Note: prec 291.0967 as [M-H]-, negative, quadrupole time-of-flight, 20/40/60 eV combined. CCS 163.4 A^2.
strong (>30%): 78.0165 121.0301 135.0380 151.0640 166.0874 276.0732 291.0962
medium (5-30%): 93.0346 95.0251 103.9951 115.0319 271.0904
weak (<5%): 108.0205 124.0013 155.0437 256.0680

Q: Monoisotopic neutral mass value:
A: 292.1035
Q: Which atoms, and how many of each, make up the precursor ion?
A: C12H14F3N2O3-
Q: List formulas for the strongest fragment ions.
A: 276.0732 C11H11F3N2O3-; 271.0904 C12H13F2N2O3-; 166.0874 C9H12NO2-; 151.0640 C8H9NO2-; 135.0380 C4H5F2N2O-; 103.9951 C3F2NO-; 93.0346 C6H5O-; 78.0165 C2H2F2N-
Q: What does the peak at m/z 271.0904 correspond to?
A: C12H13F2N2O3-
Q: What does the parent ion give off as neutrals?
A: CH3 (a methyl radical) to 276.0732; FH (hydrogen fluoride) to 271.0904
Q: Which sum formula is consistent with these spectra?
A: C12H15F3N2O3
Q: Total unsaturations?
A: 5
Q: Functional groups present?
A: phenol, methoxy, urea, benzene ring, trifluoromethyl
Q: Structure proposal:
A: COc1ccc(CN(C)C(=O)NCC(F)(F)F)cc1O
